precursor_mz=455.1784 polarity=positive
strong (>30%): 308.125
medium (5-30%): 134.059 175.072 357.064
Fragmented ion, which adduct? [M+H]+. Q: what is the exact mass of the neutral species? 454.1713. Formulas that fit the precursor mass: C20H22N8O5 (-0.4 ppm), C13H28ClN10O4P (-2.2 ppm), C30H27ClO2 (+2.6 ppm); 129 CHNOPSFCl formulas within 5 ppm. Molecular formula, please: C20H22N8O5. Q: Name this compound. methotrexate. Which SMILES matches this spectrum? CN(Cc1cnc2nc(N)nc(N)c2n1)c1ccc(C(=O)NC(CCC(=O)O)C(=O)O)cc1. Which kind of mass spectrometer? Orbitrap ID-X. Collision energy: 30% (normalized).
